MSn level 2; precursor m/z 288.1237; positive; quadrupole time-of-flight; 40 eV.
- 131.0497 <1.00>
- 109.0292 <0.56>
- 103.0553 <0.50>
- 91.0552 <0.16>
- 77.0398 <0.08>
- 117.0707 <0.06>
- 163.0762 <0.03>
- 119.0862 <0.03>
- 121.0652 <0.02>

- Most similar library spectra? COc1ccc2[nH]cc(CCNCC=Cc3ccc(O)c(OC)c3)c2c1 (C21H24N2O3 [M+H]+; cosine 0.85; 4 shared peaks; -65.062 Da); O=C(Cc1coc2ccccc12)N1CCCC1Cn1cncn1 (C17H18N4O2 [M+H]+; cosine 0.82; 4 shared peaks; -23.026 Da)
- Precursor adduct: [M+H]+
- Neutral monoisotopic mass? 287.1158
- Formula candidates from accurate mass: C9H23ClN3O3P (-0.5 ppm), C10H23Cl2N3O2 (-1.1 ppm), C16H17NO4 (+2.3 ppm), C7H16F3N7S (+8.4 ppm), C16H18ClN3 (-8.7 ppm); 30 CHNOPSFCl formulas within 10 ppm
- What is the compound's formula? C16H17NO4
- Double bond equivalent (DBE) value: 9
- Please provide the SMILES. COC(=O)c1ccc(CCNC(=O)c2occc2C)cc1
